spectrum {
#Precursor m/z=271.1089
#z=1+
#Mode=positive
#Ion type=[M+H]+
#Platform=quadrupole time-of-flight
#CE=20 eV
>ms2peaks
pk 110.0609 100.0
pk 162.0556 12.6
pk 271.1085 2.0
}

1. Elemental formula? C15H14N2O3
2. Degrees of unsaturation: 10
3. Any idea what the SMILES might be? Cc1ccc(OCc2nc(-c3ccco3)oc2C)cn1
4. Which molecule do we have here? 5-{[2-(furan-2-yl)-5-methyl-1,3-oxazol-4-yl]methoxy}-2-methylpyridine
